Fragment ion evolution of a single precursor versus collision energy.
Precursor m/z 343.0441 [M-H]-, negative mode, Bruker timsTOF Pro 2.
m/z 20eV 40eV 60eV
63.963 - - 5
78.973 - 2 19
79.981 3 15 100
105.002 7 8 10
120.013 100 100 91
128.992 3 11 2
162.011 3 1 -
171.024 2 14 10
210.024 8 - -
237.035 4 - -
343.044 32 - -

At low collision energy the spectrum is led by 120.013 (C3H6NO2S-); at high energy, 79.981 (H2NO2S-) takes over.
Question: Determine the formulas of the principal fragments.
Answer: 128.992 C6H3ClF-, 120.013 C3H6NO2S-, 79.981 H2NO2S-, 78.973 HNO2S-
Question: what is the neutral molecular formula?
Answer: C13H14ClFN4O2S
Question: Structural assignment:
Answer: O=S(=O)(NCc1cn(Cc2cccc(Cl)c2F)nn1)C1CC1
Question: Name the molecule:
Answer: N-({1-[(3-chloro-2-fluorophenyl)methyl]-1H-1,2,3-triazol-4-yl}methyl)cyclopropanesulfonamide
